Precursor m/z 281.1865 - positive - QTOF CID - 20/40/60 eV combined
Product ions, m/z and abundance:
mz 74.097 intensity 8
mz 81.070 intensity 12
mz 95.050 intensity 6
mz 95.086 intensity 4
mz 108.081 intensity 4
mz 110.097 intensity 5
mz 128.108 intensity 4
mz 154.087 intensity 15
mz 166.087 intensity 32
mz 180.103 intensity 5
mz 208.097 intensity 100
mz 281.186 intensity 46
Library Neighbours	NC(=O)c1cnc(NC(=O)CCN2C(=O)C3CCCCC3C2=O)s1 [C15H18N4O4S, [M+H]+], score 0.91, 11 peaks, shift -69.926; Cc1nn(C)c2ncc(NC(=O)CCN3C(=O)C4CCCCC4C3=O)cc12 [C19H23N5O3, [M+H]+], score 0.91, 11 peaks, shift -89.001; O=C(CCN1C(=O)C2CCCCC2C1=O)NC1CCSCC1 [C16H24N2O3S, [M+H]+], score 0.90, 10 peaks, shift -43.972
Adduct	[M+H]+
Candidate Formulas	C8H24N8OS (-0.6 ppm), C15H24N2O3 (+1.9 ppm), C10H25ClN6O (+4.9 ppm), C13H21FN6 (-7.0 ppm), C15H27ClF2 (+8.2 ppm); 12 CHNOPSFCl formulas within 10 ppm
Formula	C15H24N2O3
Precursor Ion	C15H25N2O3+
Name	3-(1,3-dioxo-octahydro-1H-isoindol-2-yl)-N,N-diethylpropanamide
Smiles	CCN(CC)C(=O)CCN1C(=O)C2CCCCC2C1=O
